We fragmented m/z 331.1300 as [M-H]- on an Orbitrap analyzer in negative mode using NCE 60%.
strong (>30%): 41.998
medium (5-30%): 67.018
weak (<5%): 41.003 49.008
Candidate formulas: C17H20N2O5 (+0.2 ppm), C17H26ClFOS (-1.3 ppm), C14H21FN2O6 (-3.3 ppm); 31 CHNOPSFCl formulas within 5 ppm. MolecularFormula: C17H20N2O5. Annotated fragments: 67.018 C4H3O-, 49.008 C4H-, 41.998 CNO-, 41.003 C2HO-. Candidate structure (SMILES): O(C)c1cc(OC)cc(C(=O)NCCCNC(=O)c2ccco2)c1.
